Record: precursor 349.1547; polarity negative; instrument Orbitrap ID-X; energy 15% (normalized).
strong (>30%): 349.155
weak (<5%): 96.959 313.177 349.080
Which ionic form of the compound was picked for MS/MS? [M+Cl]-. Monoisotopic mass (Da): 314.1855. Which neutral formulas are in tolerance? C12H27FN2O6 (-0.1 ppm), C16H22N6O (-0.7 ppm), C8H24ClFN10 (-1.6 ppm), C13H28F2N2O2S (+4.3 ppm), C13H23FN6O2 (-4.3 ppm); 10 CHNOPSFCl formulas within 5 ppm. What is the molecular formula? C16H22N6O. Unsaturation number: 9. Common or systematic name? N-(2-((6-(1H-pyrazol-1-yl)pyridazin-3-yl)amino)ethyl)cyclohexanecarboxamide. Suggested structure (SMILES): O=C(NCCNc1ccc(-n2cccn2)nn1)C1CCCCC1.
